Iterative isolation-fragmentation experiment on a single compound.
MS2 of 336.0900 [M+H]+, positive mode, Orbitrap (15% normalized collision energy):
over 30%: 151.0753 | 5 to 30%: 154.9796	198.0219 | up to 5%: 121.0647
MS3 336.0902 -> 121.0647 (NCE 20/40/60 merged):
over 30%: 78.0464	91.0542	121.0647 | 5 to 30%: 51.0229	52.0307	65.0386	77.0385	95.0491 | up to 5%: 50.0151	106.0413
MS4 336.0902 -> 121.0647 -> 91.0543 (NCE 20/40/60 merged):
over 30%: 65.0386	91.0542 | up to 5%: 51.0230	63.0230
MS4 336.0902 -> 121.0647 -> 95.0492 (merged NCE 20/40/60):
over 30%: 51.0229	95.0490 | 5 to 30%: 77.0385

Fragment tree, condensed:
C16H18NO5S+ -(C8H9NO4S)-> C8H9O+ -(CH2O)-> C7H7+
C16H18NO5S+ -(C8H9NO4S)-> C8H9O+ -(C2H2)-> C6H7O+
FORMULA	C16H17NO5S
SMILES	COc1ccc(CN(C)C(=O)c2ccc(C(=O)O)s2)c(OC)c1
NAME	5-{[(2,4-dimethoxyphenyl)methyl](methyl)carbamoyl}thiophene-2-carboxylic acid
